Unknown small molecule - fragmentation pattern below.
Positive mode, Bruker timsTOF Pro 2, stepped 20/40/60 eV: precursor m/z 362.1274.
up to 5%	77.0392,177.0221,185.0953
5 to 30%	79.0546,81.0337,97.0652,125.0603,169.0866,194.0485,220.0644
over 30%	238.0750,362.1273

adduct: [M+H]+
formula: C18H20ClN3O3
smiles: O=C(Nc1cc(-c2ccc(Cl)cc2)nn1CCO)C1CC2CCC1O2
